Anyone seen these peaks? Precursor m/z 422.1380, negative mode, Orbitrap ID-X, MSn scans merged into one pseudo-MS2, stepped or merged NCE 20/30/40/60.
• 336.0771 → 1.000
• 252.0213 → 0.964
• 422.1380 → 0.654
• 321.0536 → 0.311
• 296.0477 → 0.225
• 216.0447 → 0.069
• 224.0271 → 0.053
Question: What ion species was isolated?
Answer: [M-H]-
Question: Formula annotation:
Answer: C22H22ClN5O2
Question: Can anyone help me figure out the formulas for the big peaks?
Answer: 321.0536 C17H10ClN4O-, 296.0477 C17H11ClNO2-, 224.0271 C14H7ClN-
Question: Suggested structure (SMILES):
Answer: CCNC(=O)CC1N=C(c2ccc(Cl)cc2)c2cc(OC)ccc2-n2c(C)nnc21
